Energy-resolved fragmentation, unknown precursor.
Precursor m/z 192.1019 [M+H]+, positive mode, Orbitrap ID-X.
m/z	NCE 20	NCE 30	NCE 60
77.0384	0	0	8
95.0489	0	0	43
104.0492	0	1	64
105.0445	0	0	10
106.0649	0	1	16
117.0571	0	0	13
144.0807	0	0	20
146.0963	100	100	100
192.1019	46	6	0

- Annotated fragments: 146.0963 C10H12N+; 144.0807 C10H10N+; 117.0571 C8H7N+; 106.0649 C7H8N+; 104.0492 C7H6N+
- Neutral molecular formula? C11H13NO2
- What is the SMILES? O=C(O)C1CCCN1c1ccccc1
- Putative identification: 1-phenylpyrrolidine-2-carboxylic acid
